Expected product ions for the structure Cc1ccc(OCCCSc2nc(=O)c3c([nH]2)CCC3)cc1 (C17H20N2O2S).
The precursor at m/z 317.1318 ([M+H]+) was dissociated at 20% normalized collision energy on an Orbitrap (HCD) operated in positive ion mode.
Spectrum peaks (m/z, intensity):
317.1312	100	C17H21N2O2S+
209.0742	61	C10H13N2OS+
169.0428	42	C7H9N2OS+
149.0958	56	C10H13O+
121.0646	20	C8H9O+
